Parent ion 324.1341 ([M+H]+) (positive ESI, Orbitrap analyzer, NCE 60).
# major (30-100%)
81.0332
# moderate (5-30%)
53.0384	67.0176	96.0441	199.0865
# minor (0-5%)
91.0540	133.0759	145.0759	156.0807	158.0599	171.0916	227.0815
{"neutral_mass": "323.1270", "formula": "C18H17N3O3", "rdbe": "12", "smiles": "Cc1ccc(-c2noc(C3CC(=O)N(Cc4ccco4)C3)n2)cc1"}
